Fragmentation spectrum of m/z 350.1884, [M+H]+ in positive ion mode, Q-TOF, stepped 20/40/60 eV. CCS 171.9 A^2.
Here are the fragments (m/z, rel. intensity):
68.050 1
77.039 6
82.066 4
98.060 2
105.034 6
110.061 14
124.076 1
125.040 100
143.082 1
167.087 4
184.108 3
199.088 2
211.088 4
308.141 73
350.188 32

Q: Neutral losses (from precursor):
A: C3H6 (propene) to 308.141
Q: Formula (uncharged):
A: C18H24FN3O3
Q: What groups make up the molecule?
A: urea; benzene ring; aryl fluoride
Q: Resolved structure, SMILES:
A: Cc1noc(C)c1CN(C)C(=O)NCc1ccc(OC(C)C)c(F)c1
Q: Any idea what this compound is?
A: 3-[(3,5-dimethyl-1,2-oxazol-4-yl)methyl]-1-{[3-fluoro-4-(propan-2-yloxy)phenyl]methyl}-3-methylurea
